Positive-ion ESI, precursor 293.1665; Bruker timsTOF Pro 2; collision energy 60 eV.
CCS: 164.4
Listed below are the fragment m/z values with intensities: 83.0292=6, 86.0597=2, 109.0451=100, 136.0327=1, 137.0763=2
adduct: [M+H]+
formula: C16H21FN2O2
diagnostic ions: 109.0451 = fluorobenzyl
smiles: CCC(C(=O)N1CCCNC(=O)C1C)c1ccc(F)cc1
